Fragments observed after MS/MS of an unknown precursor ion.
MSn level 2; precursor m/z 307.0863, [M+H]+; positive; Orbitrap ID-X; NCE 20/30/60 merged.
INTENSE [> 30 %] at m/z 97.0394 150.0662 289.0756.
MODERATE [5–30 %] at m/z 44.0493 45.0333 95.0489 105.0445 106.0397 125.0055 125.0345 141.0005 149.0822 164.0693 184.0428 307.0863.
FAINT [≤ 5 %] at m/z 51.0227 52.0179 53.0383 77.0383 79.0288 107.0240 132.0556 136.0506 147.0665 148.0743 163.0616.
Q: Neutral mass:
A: 306.0787
Q: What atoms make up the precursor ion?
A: C13H15N4O3S+
Q: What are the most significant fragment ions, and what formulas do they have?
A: 289.0756 C13H13N4O2S+, 150.0662 C7H8N3O+, 106.0397 C5H4N3+
Q: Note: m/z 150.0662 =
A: C7H8N3O+
Q: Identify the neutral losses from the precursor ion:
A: H2O (water) to 289.0756
Q: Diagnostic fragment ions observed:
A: 77.0383 = phenyl
Q: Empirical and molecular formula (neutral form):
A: C13H14N4O3S
Q: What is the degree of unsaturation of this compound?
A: 9
Q: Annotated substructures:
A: amide, sulfonamide, benzene ring
Q: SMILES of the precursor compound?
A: c1cnc(C(=O)NCCNS(=O)(=O)c2ccccc2)cn1
